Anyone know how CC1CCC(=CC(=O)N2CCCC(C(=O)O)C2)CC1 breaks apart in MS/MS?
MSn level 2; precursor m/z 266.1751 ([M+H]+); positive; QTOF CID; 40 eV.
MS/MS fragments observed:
[
137.097,1.00 C9H13O+
130.088,0.12 C6H12NO2+
119.087,0.09 C9H11+
112.077,0.10 C6H10NO+
109.102,0.61 C8H13+
95.087,0.19 C7H11+
93.071,0.62 C7H9+
91.056,0.15 C7H7+
84.081,0.13 C5H10N+
81.071,0.23 C6H9+
81.034,0.09 C5H5O+
67.055,0.44 C5H7+
]
CCS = 163.1
